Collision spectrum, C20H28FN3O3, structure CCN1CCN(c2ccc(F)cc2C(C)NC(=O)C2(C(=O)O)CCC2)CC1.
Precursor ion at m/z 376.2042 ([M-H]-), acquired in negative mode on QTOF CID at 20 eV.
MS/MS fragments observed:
over 30%: 332.2148 [C19H27FN3O-]
5 to 30%: 218.0987 [C13H13FNO-]; 376.2049 [C20H27FN3O3-]; 312.2084 [C19H26N3O-]
up to 5%: 289.2089
